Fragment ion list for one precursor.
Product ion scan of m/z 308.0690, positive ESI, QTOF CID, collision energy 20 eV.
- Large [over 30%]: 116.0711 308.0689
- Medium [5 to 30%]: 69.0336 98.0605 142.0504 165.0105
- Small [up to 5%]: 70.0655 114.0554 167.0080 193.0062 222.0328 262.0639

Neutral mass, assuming [M+H]+: 308.0690 - 1.0073 = 307.0617 Da.
10 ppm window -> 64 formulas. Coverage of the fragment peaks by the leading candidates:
C15H14ClNO4 +1.9 ppm, 97%
C14H14NO5P +2.5 ppm, 96%
C13H10FN3O5 +4.2 ppm, 96%
C11H12F3N3O2S +4.9 ppm, 98%
C9H15ClN5O3P +5.3 ppm, 99%
Both C15H14ClNO4 and C9H15ClN5O3P annotate the same product ions, yet the formula is C15H14ClNO4 (+1.9 ppm, RDBE 9).
My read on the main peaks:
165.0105 C9H6ClO+, loss of C6H9NO3
142.0504 C6H8NO3+, loss of C9H7ClO
116.0711 C5H10NO2+, loss of C10H5ClO2
114.0554 C5H8NO2+, loss of C10H7ClO2
98.0605 C5H8NO+, loss of C10H7ClO3
70.0655 C4H8N+, loss of C11H7ClO4
69.0336 C4H5O+, loss of C11H10ClNO3
Fragment-to-structure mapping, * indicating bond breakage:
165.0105 *Cc1coc2cc(Cl)ccc12
142.0504 *C(=O)N1CC(C)(C(=O)O)C1
116.0711 *N1CC(C)(C(=O)O)C1
114.0554 *N1CC(C)(C(=O)O)C1
The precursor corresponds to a C15H14ClNO4 species with structure CC1(C(=O)O)CN(C(=O)Cc2coc3cc(Cl)ccc23)C1.
